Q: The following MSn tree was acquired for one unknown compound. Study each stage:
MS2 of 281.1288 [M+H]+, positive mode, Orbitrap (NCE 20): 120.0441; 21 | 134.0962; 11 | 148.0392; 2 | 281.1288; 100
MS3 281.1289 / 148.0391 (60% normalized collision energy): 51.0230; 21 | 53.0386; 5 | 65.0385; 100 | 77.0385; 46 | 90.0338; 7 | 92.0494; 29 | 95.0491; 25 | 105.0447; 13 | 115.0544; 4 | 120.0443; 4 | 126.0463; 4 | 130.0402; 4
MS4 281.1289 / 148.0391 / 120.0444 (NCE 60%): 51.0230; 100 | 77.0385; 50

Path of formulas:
C17H17N2O2+, minus C9H11N gives C8H6NO2+, minus CO gives C7H6NO+
Predicted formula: C17H16N2O2
Any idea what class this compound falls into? Benzodiazepines / 1,4-benzodiazepines
Identified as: cyclopeptine
Best-matching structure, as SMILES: CN1C(=O)c2ccccc2NC(=O)C1Cc1ccccc1
